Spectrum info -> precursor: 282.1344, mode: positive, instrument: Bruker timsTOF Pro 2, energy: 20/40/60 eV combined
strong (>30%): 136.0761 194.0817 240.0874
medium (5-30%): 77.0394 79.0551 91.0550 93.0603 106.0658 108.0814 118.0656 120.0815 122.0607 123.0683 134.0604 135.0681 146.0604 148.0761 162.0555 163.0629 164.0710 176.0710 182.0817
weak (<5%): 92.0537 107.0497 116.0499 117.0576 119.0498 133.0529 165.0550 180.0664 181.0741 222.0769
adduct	[M+H]+
formula	C14H19NO5
groups	carboxylic acid, amide, benzene ring
smiles	Cc1cc(OCC(=O)O)ccc1NC(=O)COC(C)C
